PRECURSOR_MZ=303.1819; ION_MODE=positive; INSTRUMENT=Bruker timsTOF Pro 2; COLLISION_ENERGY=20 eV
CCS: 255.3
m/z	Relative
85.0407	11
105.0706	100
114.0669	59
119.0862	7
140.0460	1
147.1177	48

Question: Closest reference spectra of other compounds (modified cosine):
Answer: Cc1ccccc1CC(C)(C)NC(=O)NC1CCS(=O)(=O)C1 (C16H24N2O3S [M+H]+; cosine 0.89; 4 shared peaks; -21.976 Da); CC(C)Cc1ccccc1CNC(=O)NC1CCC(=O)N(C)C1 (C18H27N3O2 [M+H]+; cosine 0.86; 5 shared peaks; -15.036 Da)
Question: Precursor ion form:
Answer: [M+H]+
Question: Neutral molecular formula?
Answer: C16H22N4O2
Question: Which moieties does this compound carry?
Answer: urea, benzene ring
Question: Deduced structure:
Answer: Cc1noc(CNC(=O)NCc2ccccc2CC(C)C)n1
